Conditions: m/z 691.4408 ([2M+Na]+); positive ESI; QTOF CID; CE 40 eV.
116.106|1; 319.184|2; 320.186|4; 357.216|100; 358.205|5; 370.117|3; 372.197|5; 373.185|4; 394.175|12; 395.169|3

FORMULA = C19H30N2O3
FRAGMENTS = 357.216 C19H30N2NaO3+
SMILES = CN(C(=O)NCCOc1cccc(C(C)(C)C)c1)C1CCOCC1
